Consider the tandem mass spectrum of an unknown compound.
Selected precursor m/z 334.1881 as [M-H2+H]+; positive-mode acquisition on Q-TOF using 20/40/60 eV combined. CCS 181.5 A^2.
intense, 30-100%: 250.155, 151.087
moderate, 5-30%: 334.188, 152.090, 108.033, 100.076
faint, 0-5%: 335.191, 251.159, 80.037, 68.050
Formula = C16H25N5O3
Rdbe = 7
Smiles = Cn1ccnc1CN1CCCC(NC(=O)N2CCCC2CO)C1=O
